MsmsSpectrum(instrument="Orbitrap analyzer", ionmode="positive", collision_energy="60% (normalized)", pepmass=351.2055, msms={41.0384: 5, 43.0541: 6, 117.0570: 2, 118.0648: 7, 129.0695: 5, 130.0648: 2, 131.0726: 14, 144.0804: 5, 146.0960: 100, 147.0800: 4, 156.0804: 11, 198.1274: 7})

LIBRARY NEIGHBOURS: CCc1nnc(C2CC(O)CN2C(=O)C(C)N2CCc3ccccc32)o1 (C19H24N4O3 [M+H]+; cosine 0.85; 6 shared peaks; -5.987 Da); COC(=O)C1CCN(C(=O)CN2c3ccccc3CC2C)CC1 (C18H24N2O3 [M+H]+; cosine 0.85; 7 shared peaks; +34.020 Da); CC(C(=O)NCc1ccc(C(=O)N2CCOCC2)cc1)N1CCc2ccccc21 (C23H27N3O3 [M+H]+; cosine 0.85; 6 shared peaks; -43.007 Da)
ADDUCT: [M+H]+
CANDIDATE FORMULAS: C15H23FN8O (+1.0 ppm), C22H26N2O2 (-3.4 ppm), C10H23F5N8 (+4.7 ppm); 17 CHNOPSFCl formulas within 5 ppm
FORMULA: C22H26N2O2
FRAGMENTS: 198.1274 C14H16N+, 156.0804 C11H10N+, 146.0960 C10H12N+, 131.0726 C9H9N+, 118.0648 C8H8N+
GROUPS: amide, benzene ring
NAME: N-[2-methyl-1-(2-methylpropanoyl)-3,4-dihydro-2H-quinolin-4-yl]-N-phenylacetamide
SMILES: CC(=O)N(c1ccccc1)C1CC(C)N(C(=O)C(C)C)c2ccccc21
